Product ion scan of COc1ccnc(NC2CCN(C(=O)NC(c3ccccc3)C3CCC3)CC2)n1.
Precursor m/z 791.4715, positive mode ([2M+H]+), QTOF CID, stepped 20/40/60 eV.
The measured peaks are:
major (30-100%) | 396.2377 252.1462
minor (0-5%) | 156.0528 98.0433
